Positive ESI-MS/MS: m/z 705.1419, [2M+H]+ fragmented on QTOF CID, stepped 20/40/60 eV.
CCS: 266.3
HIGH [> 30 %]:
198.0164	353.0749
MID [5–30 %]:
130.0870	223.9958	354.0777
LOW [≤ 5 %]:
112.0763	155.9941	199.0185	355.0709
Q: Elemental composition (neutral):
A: C14H16N4O3S2
Q: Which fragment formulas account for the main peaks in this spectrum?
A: 223.9958 C8H6N3OS2+, 198.0164 C7H8N3S2+, 130.0870 C6H12NO2+
Q: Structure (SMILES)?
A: Cc1ccsc1-c1nsc(NC(=O)NC2CCC(C(=O)O)C2)n1
